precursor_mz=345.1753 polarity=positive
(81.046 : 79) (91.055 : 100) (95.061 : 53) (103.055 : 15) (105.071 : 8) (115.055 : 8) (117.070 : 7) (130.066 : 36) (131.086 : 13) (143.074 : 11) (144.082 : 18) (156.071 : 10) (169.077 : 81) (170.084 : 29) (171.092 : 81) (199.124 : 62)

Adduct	[M+H]+
Formula	C18H24N4OS
Precursor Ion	C18H25N4OS+
Fragments	199.124 C13H15N2+; 91.055 C7H7+; 81.046 C4H5N2+
Diagnostic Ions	91.055 = benzyl/tropylium
Smiles	O=C(NCc1nccn1CCCc1ccccc1)NCC1CSC1
Instrument	Bruker timsTOF Pro 2
Collision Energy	60 eV
Ccs	182.9
